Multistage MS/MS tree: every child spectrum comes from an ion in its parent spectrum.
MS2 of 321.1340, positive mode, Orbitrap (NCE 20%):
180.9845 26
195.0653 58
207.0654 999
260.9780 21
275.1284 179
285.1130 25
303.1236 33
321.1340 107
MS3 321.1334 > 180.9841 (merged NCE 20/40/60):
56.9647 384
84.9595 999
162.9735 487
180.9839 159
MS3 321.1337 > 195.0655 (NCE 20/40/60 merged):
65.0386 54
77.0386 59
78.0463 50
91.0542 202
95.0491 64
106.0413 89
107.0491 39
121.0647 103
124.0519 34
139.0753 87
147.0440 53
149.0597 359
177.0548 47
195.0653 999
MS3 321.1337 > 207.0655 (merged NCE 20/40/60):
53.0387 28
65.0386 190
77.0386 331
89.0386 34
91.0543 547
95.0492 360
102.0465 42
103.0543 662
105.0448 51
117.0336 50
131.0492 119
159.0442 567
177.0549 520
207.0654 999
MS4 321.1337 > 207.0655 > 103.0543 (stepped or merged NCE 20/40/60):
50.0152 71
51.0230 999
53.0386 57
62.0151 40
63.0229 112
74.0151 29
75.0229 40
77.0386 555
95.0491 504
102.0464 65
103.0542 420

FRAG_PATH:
C17H21O6+ -(C7H10O2)-> C10H11O4+
C17H21O6+ -(C6H10O2)-> C11H11O4+ -(C3H4O4)-> C8H7+
{"adduct": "[M+H]+", "formula": "C17H20O6", "class": "Organoheterocyclic compounds > Isocoumarans > Isobenzofuranones", "smiles": "COc1c(C)c2c(c(O)c1CC=C(C)CCC(=O)O)C(=O)OC2", "name": "mycophenolic acid", "main_family": "Trichocomaceae"}
